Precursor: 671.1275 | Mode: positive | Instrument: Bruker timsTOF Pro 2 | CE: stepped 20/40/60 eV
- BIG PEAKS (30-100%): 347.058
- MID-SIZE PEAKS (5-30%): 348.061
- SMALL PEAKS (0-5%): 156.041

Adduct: [2M+Na]+
Formula: C16H12N4O2S
Name: N-{[1,2,4]triazolo[4,3-a]pyridin-3-yl}naphthalene-1-sulfonamide
Smiles: O=S(=O)(Nc1nnc2ccccn12)c1cccc2ccccc12
